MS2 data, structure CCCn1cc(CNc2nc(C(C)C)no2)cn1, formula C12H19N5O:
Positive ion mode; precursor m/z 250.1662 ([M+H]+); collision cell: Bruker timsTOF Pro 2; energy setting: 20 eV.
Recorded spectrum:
+++ > 30 %:
123.093
++ 5–30 %:
81.046, 124.051, 166.098
+ ≤ 5 %:
111.056, 111.092, 250.167
